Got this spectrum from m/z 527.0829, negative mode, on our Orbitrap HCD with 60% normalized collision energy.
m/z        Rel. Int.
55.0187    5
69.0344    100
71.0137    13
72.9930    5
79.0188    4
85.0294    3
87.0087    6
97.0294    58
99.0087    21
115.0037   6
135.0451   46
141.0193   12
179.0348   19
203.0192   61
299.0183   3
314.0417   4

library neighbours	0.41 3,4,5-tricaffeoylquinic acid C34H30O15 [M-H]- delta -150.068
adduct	[M-H]-
candidate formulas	C25H20O13 (-0.4 ppm), C17H27Cl2F4N4O2PS (-0.7 ppm), C27H23ClF2N2OS2 (-1.3 ppm), C15H17F4N8O7P (+1.5 ppm); 348 CHNOPSFCl formulas within 5 ppm
formula	C25H20O13
diagnostic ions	179.0348 = caffeate
rdbe	16
class	Organic acids and derivatives > Carboxylic acids and derivatives > Tetracarboxylic acids and derivatives
np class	Shikimates and Phenylpropanoids > Phenylpropanoids (C6-C3)
groups	carboxylic acid, ester, phenol, benzene ring
smiles	O=C(C=Cc1ccc(O)c(O)c1)OC1C=C(C(=O)O)OC(C(=O)O)C1OC(=O)C=Cc1ccc(O)c(O)c1
name	(2S,3R,4R)-3,4-bis[[(E)-3-(3,4-dihydroxyphenyl)prop-2-enoyl]oxy]-3,4-dihydro-2H-pyran-2,6-dicarboxylic acid
